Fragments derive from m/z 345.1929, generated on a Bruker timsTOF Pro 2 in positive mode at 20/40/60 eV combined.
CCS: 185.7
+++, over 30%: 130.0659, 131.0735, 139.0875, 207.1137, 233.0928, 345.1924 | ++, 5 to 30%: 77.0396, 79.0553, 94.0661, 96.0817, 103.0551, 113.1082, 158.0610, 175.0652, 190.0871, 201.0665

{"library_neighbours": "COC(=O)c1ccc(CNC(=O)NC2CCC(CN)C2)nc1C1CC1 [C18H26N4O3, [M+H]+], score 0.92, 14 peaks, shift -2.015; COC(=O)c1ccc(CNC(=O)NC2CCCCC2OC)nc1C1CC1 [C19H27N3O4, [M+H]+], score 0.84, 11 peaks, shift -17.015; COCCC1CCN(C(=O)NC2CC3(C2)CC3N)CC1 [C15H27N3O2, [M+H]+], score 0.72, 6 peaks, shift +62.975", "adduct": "[M+H]+", "candidate_formulas": "C18H24N4O3 (+2.3 ppm), C13H30F2N4S2 (-6.9 ppm), C23H24N2O (-9.4 ppm); 41 CHNOPSFCl formulas within 10 ppm", "formula": "C18H24N4O3", "groups": "ester, methoxy, secondary amine, urea, pyridine, pyrrolidine", "smiles": "COC(=O)c1ccc(CNC(=O)NCC23CC(CN2)C3)nc1C1CC1"}
